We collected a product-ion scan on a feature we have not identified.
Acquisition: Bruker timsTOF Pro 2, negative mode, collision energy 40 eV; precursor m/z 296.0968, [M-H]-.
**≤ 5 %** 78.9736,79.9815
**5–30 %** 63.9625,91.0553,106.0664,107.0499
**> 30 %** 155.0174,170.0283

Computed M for [M-H]-: 296.0968 + 1.0073 = 297.1041
Exam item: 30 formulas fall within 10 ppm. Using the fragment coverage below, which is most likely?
C11H20FNO5S -1.8 ppm, 100%
C14H19NO4S +2.0 ppm, 100%
C9H20ClN5O2S +4.9 ppm, 100%
Equal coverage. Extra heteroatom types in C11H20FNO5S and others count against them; C14H19NO4S stands (+2.0 ppm, RDBE 6).
Sub-formulas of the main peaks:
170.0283 C7H8NO2S-, loss of C7H10O2
155.0174 C7H7O2S-, loss of C7H11NO2
107.0499 C7H7O-, loss of C7H11NO3S
106.0664 C7H8N-, loss of C7H10O4S
91.0553 C7H7-, loss of C7H11NO4S
63.9625 O2S-, loss of C14H18NO2
The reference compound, C(=O)(O)C1(NS(=O)(=O)c2ccc(C)cc2)CCCCC1, has the formula C14H19NO4S.
